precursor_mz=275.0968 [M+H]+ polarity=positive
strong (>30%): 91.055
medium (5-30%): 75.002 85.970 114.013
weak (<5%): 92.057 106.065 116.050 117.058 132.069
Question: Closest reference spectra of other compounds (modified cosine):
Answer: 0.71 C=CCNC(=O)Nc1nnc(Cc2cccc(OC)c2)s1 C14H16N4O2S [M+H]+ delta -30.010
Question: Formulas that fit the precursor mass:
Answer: C14H20Cl2O (+1.5 ppm), C13H14N4OS (+2.5 ppm), C9H19FO6S (+3.2 ppm), C7H16F2N4O3S (-5.8 ppm); 32 CHNOPSFCl formulas within 10 ppm
Question: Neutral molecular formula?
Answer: C13H14N4OS
Question: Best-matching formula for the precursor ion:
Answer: C13H15N4OS+
Question: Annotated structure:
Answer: O=C(Nc1nnc(Cc2ccccc2)s1)NC1CC1
Question: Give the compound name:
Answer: 1-(5-benzyl-1,3,4-thiadiazol-2-yl)-3-cyclopropylurea
Question: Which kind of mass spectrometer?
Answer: Bruker timsTOF Pro 2
Question: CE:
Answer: 60 eV
Question: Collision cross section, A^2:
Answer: 162.2
